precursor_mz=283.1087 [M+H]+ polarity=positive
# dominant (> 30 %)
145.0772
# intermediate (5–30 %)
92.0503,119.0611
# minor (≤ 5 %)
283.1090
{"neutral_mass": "282.1004", "formula": "C16H14N2O3", "groups": "ester; phenol; benzene ring; pyridine; imidazole", "smiles": "Cc1cccn2cc(COC(=O)c3cccc(O)c3)nc12", "name": "{8-methylimidazo[1,2-a]pyridin-2-yl}methyl 3-hydroxybenzoate", "instrument": "Bruker timsTOF Pro 2", "collision_energy": "stepped 20/40/60 eV"}
